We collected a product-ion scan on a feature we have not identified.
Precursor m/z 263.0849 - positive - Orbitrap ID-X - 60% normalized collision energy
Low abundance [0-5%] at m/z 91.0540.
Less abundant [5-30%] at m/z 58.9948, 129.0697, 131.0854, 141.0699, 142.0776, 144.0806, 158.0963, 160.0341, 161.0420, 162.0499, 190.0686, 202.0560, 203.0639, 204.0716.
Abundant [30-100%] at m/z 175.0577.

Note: [M+H]+ assumed; M = 263.0849 - 1.0073 = 262.0776 Da.
Of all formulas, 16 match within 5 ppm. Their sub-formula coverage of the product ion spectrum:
C13H14N2O2S +0.1 ppm, 100%
C7H13F3N2O5 -0.1 ppm, 64%
C11H8F2N6 -0.9 ppm, 20%
C13H11F5 -1.8 ppm, 20%
C21H10 -2.4 ppm, 23%
Selected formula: C13H14N2O2S (error +0.1 ppm, RDBE 8).
Annotated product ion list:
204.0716 C11H12N2S+, loss of C2H3O2
203.0639 C11H11N2S+, loss of acetic acid (C2H4O2)
202.0560 C11H10N2S+, loss of C2H5O2
190.0686 C11H12NS+, loss of C2H3NO2
91.0540 C7H7+, loss of C6H8N2O2S
The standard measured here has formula C13H14N2O2S and structure Cc1ccc(-c2nc(N)sc2CC(=O)O)cc1C.
